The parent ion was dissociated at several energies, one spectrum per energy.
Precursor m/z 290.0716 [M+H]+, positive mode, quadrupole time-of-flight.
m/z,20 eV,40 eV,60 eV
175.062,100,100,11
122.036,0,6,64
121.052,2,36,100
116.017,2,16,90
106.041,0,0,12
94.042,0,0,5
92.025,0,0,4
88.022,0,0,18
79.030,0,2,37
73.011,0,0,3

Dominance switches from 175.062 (C8H7N4O+) to 121.052 (C5H5N4+) across the collision energy range.
1. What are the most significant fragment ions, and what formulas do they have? 175.062 C8H7N4O+, 121.052 C5H5N4+, 116.017 C4H6NOS+, 88.022 C3H6NS+, 79.030 C4H3N2+
2. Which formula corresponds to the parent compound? C12H11N5O2S
3. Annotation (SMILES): n1c(-c2cnccn2)noc1CCn1c(C)csc1=O
